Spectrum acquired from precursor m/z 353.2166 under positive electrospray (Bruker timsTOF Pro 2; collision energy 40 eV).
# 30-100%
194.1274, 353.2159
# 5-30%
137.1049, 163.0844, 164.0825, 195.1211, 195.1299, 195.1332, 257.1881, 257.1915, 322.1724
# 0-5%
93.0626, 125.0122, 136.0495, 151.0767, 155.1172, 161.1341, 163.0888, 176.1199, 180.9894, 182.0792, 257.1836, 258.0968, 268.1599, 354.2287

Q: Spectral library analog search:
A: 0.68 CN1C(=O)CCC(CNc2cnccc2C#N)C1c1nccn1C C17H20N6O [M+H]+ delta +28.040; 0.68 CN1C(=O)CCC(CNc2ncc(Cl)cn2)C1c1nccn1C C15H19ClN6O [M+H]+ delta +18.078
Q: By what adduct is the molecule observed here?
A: [M+Na]+
Q: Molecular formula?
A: C15H30N4O4
Q: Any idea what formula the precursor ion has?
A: C15H30N4NaO4+
Q: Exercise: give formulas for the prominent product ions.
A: 194.1274 C8H17N3NaO+, 163.0844 C7H12N2NaO+, 137.1049 C6H14N2Na+
Q: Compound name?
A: N-(1,4-dimethoxybutan-2-yl)-2-{[(methylcarbamoyl)amino]methyl}piperidine-1-carboxamide
Q: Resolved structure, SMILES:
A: CNC(=O)NCC1CCCCN1C(=O)NC(CCOC)COC
